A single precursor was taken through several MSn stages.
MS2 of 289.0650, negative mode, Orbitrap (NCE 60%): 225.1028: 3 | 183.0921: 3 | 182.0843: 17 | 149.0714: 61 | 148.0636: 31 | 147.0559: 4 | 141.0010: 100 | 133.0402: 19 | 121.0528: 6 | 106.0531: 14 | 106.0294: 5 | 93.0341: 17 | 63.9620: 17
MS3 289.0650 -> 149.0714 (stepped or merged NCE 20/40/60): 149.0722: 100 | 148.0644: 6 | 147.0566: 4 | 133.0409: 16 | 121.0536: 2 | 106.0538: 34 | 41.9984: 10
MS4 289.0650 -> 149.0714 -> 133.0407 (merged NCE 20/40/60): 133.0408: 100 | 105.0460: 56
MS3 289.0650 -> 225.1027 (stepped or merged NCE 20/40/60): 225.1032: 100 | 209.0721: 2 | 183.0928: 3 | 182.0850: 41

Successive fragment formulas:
C14H13N2O3S- -(C6H4O2S)-> C8H9N2O- -(CH4)-> C7H5N2O-
Ion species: [M-H]-. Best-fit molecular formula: C14H14N2O3S. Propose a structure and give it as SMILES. CC(=O)Nc1ccc(NS(=O)(=O)c2ccccc2)cc1.
